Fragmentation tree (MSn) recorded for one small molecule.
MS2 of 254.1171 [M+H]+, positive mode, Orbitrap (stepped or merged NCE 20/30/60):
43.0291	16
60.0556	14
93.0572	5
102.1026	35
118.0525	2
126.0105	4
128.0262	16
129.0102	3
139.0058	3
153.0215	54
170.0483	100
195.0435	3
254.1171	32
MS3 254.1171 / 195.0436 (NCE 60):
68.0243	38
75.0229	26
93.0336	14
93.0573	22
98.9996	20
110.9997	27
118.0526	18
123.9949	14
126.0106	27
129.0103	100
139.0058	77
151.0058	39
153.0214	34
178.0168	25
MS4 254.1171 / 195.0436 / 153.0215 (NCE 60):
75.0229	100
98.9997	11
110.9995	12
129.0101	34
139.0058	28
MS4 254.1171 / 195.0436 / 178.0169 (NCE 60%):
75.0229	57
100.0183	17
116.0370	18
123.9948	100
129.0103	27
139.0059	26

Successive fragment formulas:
C11H17ClN5+, minus C3H9N gives C8H8ClN4+, minus CH2N2 gives C7H6ClN2+
C11H17ClN5+, minus C3H9N gives C8H8ClN4+, minus H3N gives C8H5ClN3+
Question: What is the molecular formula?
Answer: C11H16ClN5
Question: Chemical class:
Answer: Organonitrogen compounds / Guanidines
Question: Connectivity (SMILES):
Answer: CC(C)N=C(N)N=C(N)Nc1ccc(Cl)cc1
Question: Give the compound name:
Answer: chlorguanide
